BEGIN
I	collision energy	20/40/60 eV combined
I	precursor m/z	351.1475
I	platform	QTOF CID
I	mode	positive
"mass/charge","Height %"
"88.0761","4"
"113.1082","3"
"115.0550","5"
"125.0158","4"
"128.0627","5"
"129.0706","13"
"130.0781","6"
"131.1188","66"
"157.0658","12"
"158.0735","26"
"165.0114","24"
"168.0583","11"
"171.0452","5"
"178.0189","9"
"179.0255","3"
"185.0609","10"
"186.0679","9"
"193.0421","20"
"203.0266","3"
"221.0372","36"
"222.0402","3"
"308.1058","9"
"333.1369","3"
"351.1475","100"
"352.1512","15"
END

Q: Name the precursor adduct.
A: [M+H]+
Q: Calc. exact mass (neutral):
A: 350.1397
Q: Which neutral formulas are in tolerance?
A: C18H23ClN2O3 (+1.4 ppm), C14H24F2N4S2 (-2.3 ppm), C16H20ClFN6 (-5.6 ppm), C13H19N8O2P (+9.6 ppm); 71 CHNOPSFCl formulas within 10 ppm
Q: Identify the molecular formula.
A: C18H23ClN2O3
Q: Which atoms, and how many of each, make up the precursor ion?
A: C18H24ClN2O3+
Q: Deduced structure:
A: c12cc(Cl)ccc1OCCC21CC1C(=O)N1CCN(CCO)CC1
